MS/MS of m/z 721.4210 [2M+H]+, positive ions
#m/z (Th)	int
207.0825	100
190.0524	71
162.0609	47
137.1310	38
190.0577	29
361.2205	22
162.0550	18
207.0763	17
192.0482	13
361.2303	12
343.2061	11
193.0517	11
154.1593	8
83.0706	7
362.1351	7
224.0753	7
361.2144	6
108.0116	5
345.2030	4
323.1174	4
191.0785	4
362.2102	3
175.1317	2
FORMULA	C17H32N2O4S
RDBE	3
SMILES	CC1CC(C)(C)CC(CO)(NC(=O)C2CCN(S(C)(=O)=O)CC2)C1
INSTRUMENT	Bruker timsTOF Pro 2
COLLISION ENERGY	60 eV
CCS	262.2
